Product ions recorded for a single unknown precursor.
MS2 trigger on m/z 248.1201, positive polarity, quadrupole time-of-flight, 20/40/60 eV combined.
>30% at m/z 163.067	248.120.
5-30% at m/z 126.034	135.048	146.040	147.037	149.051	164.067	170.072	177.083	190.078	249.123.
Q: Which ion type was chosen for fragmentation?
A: [M+H]+
Q: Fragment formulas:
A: 190.078 C10H9FN3+, 170.072 C10H8N3+, 149.051 C8H6FN2+, 147.037 C8H4FN2+
Q: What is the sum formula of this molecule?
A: C13H14FN3O
Q: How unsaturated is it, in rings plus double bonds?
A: 8
Q: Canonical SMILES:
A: CC1CN(c2ncnc3cccc(F)c23)CCO1
